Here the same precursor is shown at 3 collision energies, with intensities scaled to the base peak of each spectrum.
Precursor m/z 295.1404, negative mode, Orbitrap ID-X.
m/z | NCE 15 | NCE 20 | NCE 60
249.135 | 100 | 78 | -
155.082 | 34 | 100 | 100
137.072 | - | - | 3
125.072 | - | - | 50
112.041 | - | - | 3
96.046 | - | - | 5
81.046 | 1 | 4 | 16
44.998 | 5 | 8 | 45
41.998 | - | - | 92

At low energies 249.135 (C12H17N4O2-) dominates the spectrum; 155.082 (C7H11N2O2-) does so at high energies.
- Identify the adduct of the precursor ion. [M+HCOO]-
- Peak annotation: 249.135 C12H17N4O2-; 155.082 C7H11N2O2-; 125.072 C6H9N2O-; 81.046 C4H5N2-; 41.998 CNO-
- Formula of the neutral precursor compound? C12H18N4O2
- SMILES: Cc1[nH]cnc1CNC(=O)C12CNCC1COC2
